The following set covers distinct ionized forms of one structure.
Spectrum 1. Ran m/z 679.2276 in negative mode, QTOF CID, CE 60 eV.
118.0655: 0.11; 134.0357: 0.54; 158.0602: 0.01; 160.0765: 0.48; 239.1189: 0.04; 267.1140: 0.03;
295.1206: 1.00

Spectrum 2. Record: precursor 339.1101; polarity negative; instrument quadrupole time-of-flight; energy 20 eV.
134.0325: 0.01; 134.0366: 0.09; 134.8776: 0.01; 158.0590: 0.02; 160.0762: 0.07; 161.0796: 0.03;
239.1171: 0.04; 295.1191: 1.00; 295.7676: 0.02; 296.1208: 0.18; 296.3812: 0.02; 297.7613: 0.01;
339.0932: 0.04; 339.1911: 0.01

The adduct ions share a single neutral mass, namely 340.1174 from 679.2276 as [2M-H]-, 340.1174 from 339.1101 as [M-H]-.
{"formula": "C17H16N4O4", "fragments": "from the [2M-H]- precursor, 295.1206 C16H15N4O2-, 160.0765 C10H10NO-, 134.0357 C6H4N3O-, 118.0655 C8H8N-", "name": "2-[3-(3-{3-oxo-2H,3H-[1,2,4]triazolo[4,3-a]pyridin-2-yl}propanamido)phenyl]acetic acid", "smiles": "O=C(O)Cc1cccc(NC(=O)CCn2nc3ccccn3c2=O)c1"}
